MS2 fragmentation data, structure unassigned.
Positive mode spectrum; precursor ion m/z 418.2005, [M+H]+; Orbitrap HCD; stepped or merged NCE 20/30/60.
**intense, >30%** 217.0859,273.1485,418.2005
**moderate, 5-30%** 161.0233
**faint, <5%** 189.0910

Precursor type [M+H]+; M(neutral) = 418.2005 - 1.0073 = 417.1932 Da.
55 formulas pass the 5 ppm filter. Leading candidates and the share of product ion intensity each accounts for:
C21H28ClN5O2 +0.2 ppm, 100%
C20H28N5O3P +0.6 ppm, 100%
C16H25F2N7O4 -0.9 ppm, 100%
C26H27NO4 -1.9 ppm, 100%
Rather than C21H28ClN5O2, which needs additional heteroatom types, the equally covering C26H27NO4 is selected (-1.9 ppm, RDBE 14).
Given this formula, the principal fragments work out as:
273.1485 C17H21O3+, loss of C9H7NO
217.0859 C13H13O3+, loss of C13H15NO
Candidate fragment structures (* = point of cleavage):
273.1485 *C1C2=C(CC(C)(C)CC2=O)OC2=C1C(=O)CC(C)(C)C2
Spectrum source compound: CC1(C)CC(=O)C2=C(C1)OC1=C(C(=O)CC(C)(C)C1)C2c1cc2ccccc2[nH]c1=O, C26H27NO4.
